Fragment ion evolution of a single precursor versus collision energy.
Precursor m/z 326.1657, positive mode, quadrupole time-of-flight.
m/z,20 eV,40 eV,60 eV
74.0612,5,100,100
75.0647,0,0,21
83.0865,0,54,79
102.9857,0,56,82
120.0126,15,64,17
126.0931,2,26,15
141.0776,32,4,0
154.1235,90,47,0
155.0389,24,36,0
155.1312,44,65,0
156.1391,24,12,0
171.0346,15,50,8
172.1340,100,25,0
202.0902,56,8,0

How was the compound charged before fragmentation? [M+H]+. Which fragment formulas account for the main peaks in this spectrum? 202.0902 C9H16NO2S+, 171.0346 C5H7N4OS+, 156.1391 C9H18NO+, 155.0389 C5H7N4S+, 154.1235 C9H16NO+, 126.0931 C7H12NO+, 120.0126 C3H6NO2S+, 102.9857 C3H3O2S+. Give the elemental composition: C14H23N5O2S. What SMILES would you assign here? n1nnc(CS(=O)C(C)C(=O)NC2CCCCC2)n1C1CC1.
